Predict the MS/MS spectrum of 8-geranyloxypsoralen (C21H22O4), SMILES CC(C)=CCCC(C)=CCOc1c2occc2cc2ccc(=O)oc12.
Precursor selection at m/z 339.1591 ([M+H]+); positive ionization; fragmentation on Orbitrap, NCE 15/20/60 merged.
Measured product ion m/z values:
strong (>30%): 81.0697 [C6H9+] 95.0854 137.1322 [C10H17+] 203.0341 [C11H7O4+]
medium (5-30%): 55.0543 [C4H7+] 67.0543 [C5H7+] 131.0496 147.0446 157.0287 [C10H5O2+] 175.0398 [C10H7O3+] 229.0499 243.0655 [C14H11O4+]
weak (<5%): 57.0698 [C4H9+] 69.0700 [C5H9+] 79.0543 [C6H7+] 91.0544 93.0702 109.1014 [C8H13+] 129.0338 159.0446 [C10H7O2+]
